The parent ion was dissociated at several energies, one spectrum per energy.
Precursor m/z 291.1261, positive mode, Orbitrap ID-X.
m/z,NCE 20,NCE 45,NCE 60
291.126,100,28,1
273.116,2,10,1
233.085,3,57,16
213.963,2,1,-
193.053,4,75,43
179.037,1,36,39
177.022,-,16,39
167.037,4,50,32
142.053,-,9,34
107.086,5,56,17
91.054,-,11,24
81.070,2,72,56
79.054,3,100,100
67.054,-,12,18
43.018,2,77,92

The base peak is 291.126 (C16H20ClN2O+) when the collision energy is low and 79.054 (C6H7+) when it is high.
1. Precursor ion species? [M+H]+
2. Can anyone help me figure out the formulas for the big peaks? 273.116 C16H18ClN2+; 233.085 C13H14ClN2+; 193.053 C10H10ClN2+; 179.037 C9H8ClN2+; 177.022 C9H6ClN2+; 167.037 C8H8ClN2+; 142.053 C9H6N2+; 107.086 C8H11+
3. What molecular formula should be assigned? C16H19ClN2O
4. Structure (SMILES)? Cc1c(N2C3CCC2CC(C)(O)C3)ccc(C#N)c1Cl
